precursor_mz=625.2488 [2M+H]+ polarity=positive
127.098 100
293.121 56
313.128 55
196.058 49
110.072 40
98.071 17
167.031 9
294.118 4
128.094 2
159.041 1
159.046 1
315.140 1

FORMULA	C14H15F3N4O
FRAGMENTS	293.121 C14H15F2N4O+, 127.098 C5H11N4+, 110.072 C5H8N3+
RDBE	8
SMILES	Cc1nnc(CNC(=O)Cc2cccc(C(F)(F)F)c2)n1C
INSTRUMENT	Bruker timsTOF Pro 2
COLLISION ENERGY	60 eV
CCS	224.0
